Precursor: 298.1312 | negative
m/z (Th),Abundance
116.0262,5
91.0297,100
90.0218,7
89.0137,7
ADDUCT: [M-H]-
CANDIDATE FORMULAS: C15H17N5O2 (+0.8 ppm), C10H18ClN9 (+3.7 ppm), C10H17F4N5O (+5.2 ppm), C12H23F2NO3S (+6.0 ppm), C8H22FN7S2 (+7.6 ppm); 25 CHNOPSFCl formulas within 10 ppm
FORMULA: C15H17N5O2
FRAGMENTS: 116.0262 C6H2N3-; 91.0297 C5H3N2-; 90.0218 C5H2N2-; 89.0137 C5HN2-
NAME: 5-cyano-N-[(2R,3S)-2-(1,5-dimethyl-1H-pyrazol-4-yl)oxolan-3-yl]-1H-pyrrole-2-carboxamide
SMILES: O=C(NC1CCOC1c1cnn(C)c1C)c1ccc(C#N)[nH]1
INSTRUMENT: Bruker timsTOF Pro 2
COLLISION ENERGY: 60 eV
CCS: 174.2
